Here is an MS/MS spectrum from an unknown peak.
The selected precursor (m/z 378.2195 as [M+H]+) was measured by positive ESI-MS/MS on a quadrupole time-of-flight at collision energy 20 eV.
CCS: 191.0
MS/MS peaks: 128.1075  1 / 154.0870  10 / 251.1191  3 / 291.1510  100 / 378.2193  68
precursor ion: C20H29FN3O3+
fragments: 291.1510 C16H20FN2O2+
formula: C20H28FN3O3
rdbe: 8
smiles: O=C(NCC(c1ccc(F)cc1)N1CCOCC1)N1CCC2CCC(O)C21
